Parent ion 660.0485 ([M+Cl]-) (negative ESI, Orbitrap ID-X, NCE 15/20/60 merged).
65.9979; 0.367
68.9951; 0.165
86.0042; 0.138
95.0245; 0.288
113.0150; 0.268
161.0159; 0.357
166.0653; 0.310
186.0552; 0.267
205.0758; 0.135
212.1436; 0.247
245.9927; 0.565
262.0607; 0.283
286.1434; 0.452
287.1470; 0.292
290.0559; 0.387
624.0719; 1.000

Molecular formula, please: C26H17ClF9N3O3. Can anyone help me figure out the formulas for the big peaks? 624.0719 C26H16ClF9N3O3-; 166.0653 C12H8N-; 95.0245 C4H3N2O-; 68.9951 CF3-; 65.9979 C3NO-. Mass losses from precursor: ClH (hydrogen chloride) to 624.0719. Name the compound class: Naphthalenes / Naphthalenecarboxylic acids and derivatives. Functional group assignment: amide; benzene ring; trifluoromethyl; aryl chloride. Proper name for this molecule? Afoxolaner. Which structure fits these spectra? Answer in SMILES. O=C(CNC(=O)c1ccc(C2=NOC(c3cc(Cl)cc(C(F)(F)F)c3)(C(F)(F)F)C2)c2ccccc12)NCC(F)(F)F.
